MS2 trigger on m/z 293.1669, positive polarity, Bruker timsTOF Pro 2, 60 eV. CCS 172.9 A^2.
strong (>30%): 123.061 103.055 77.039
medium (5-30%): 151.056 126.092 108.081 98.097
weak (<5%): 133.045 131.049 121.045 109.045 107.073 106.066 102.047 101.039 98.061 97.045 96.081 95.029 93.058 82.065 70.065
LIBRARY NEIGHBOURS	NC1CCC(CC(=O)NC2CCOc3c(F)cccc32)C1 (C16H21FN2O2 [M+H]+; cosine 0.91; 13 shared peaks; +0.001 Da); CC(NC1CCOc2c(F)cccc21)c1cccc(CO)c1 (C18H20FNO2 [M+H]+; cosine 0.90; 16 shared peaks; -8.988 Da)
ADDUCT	[M+H]+
FORMULA	C16H21FN2O2
PRECURSOR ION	C16H22FN2O2+
SMILES	CN1CCC(C(=O)NC2CCOc3c(F)cccc32)CC1
